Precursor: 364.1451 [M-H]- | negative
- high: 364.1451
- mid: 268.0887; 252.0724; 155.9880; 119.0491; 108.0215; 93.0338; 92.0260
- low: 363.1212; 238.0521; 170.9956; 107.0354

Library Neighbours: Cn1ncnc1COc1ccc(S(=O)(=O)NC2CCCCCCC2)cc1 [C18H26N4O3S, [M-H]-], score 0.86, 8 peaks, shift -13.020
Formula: C16H23N5O3S
Smiles: Cn1ncnc1COc1ccc(S(=O)(=O)NC2CCCC2CN)cc1
Instrument: Bruker timsTOF Pro 2
Collision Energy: 20/40/60 eV combined
Ccs: 192.8
